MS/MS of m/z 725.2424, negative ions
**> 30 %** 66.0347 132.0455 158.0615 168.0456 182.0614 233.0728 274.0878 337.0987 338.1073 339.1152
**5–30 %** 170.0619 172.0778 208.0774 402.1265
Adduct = [M+HCOO]-
Neutral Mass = 680.2424
Formula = C44H32N4O4
Class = Chlorins
Smiles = Oc1cccc(-c2c3nc(c(-c4cccc(O)c4)c4ccc([nH]4)c(-c4cccc(O)c4)c4nc(c(-c5cccc(O)c5)c5ccc2[nH]5)CC4)C=C3)c1
Name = Temoporfin
Instrument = Orbitrap ID-X
Collision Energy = 60% (normalized)
